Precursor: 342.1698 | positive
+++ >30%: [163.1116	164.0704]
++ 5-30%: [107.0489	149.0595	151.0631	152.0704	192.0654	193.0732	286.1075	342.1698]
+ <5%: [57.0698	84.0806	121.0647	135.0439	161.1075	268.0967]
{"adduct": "[M+H]+", "candidate_formulas": "C20H23NO4 (-0.5 ppm), C11H25FN5O4P (-0.9 ppm), C12H27N3O6S (+1.4 ppm), C13H20FN7O3 (+4.0 ppm); 22 CHNOPSFCl formulas within 5 ppm", "formula": "C20H23NO4", "groups": "amide, benzene ring", "smiles": "CCC(C)c1ccc(OCC(=O)Nc2ccc3c(c2)OCCO3)cc1", "instrument": "Orbitrap ID-X", "collision_energy": "NCE 30%"}
